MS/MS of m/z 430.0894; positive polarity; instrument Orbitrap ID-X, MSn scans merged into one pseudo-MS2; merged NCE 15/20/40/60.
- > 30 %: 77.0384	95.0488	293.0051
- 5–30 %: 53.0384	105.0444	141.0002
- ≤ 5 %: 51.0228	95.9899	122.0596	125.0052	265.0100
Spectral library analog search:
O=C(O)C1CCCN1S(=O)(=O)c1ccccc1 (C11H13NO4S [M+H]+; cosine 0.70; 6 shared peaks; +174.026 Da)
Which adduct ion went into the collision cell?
[M+H]+
Neutral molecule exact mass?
429.0817
Formula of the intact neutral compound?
C20H19N3O4S2
Note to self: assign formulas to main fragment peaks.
293.0051 C12H9N2O3S2+; 95.0488 C6H7O+; 77.0384 C6H5+
Proposed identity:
2-{[6-(BENZENESULFONYL)PYRIDAZIN-3-YL]SULFANYL}-N-(4-ETHOXYPHENYL)ACETAMIDE
Propose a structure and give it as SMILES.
c1cccc(S(=O)(=O)c2ccc(SCC(=O)Nc3ccc(OCC)cc3)nn2)c1
